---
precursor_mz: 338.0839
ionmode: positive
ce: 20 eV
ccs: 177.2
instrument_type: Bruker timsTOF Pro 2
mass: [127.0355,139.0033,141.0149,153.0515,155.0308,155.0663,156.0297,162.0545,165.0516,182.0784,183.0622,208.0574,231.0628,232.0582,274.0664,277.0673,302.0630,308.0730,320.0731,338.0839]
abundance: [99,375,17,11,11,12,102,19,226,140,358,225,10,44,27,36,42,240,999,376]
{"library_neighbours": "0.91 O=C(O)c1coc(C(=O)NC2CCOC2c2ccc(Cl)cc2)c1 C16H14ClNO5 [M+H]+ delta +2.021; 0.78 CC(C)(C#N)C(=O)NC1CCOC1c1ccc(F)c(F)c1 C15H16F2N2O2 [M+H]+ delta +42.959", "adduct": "[M+H]+", "neutral_mass": "337.0762", "formula": "C16H13F2NO5", "precursor_ion": "C16H14F2NO5+", "rdbe": "10", "smiles": "O=C(O)c1coc(C(=O)NC2CCOC2c2ccc(F)c(F)c2)c1", "name": "5-{[2-(3,4-difluorophenyl)oxolan-3-yl]carbamoyl}furan-3-carboxylic acid"}
